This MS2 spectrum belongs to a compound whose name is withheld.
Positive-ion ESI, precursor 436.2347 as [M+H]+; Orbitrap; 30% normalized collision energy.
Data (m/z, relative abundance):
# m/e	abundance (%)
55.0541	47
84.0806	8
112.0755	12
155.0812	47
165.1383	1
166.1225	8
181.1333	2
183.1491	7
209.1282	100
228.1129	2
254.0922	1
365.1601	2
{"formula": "C24H29N5O3", "name": "N3-(CYCLOPROPYLMETHYL)-N1-{4-[(PHENYLCARBAMOYL)AMINO]PHENYL}PIPERIDINE-1,3-DICARBOXAMIDE", "smiles": "O=C(Nc1ccccc1)Nc1ccc(NC(=O)N2CCCC(C(=O)NCC3CC3)C2)cc1"}
